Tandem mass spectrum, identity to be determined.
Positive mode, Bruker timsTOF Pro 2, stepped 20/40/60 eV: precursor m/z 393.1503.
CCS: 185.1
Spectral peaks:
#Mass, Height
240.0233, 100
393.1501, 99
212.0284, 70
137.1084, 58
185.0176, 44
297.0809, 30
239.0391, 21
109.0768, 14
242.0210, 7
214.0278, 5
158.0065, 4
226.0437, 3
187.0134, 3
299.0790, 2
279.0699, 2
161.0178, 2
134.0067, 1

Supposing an [M+H]+ ion, M works out to 393.1503 - 1.0073 = 392.1430 Da.
Mass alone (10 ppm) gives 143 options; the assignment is C20H20N6OS, error +2.8 ppm, RDBE 14.
Diagnostic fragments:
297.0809 C15H13N4OS+, loss of C5H8N2
240.0233 C12H6N3OS+, loss of C8H15N3
239.0391 C12H7N4S+, loss of C8H14N2O
212.0284 C11H6N3S+, loss of C9H15N3O
137.1084 C8H13N2+, loss of C12H8N4OS
109.0768 C6H9N2+, loss of C14H12N4OS
Final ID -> Cc1cc(C)n(CCCNC(=O)c2nccnc2-c2nc3ccccc3s2)n1 | C20H20N6OS
